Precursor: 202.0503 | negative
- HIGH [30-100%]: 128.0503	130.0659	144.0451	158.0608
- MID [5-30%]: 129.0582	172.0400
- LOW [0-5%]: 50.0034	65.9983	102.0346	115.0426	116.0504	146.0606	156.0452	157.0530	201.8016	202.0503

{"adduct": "[M-H]-", "neutral_mass": "203.0582", "candidate_formulas": "C6H10ClN5O (+0.9 ppm), C5H10N5O2P (+1.8 ppm), C9H11F2NS (-2.2 ppm), C6H9F4NO2 (+3.1 ppm), C11H9NO3 (-3.3 ppm)", "formula": "C11H9NO3", "fragments": "172.0400 C10H6NO2-, 158.0608 C10H8NO-, 144.0451 C9H6NO-, 130.0659 C9H8N-, 129.0582 C9H7N-, 128.0503 C9H6N-", "smiles": "COc1c(C(=O)O)cnc2ccccc12", "instrument": "Orbitrap ID-X, MSn scans merged into one pseudo-MS2", "collision_energy": "NCE 15/20/40/60 merged"}
